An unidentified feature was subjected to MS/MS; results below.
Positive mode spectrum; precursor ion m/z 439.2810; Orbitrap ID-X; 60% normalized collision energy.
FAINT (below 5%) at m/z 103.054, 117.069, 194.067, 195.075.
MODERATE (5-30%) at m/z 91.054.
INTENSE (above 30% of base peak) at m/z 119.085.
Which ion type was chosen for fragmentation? [M+H]+. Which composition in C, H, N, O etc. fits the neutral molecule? C24H34N6O2. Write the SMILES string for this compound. Cc1ccc(C)c(CN2CCN(c3nc4c(c(=O)[nH]c(=O)n4C)n3CCC(C)C)CC2)c1.
